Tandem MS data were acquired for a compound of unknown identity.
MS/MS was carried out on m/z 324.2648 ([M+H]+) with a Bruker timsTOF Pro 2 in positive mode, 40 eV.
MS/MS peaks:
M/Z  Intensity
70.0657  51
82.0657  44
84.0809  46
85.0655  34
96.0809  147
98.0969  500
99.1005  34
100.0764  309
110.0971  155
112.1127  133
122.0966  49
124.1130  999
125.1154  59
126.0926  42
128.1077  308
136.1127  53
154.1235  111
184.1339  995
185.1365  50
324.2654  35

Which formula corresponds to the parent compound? C18H33N3O2. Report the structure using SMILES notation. CN1C2(CCC2)COCC1(CO)CNC1CCN2CCCC2C1. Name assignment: (5-methyl-6-{[(octahydroindolizin-7-yl)amino]methyl}-8-oxa-5-azaspiro[3.5]nonan-6-yl)methanol.
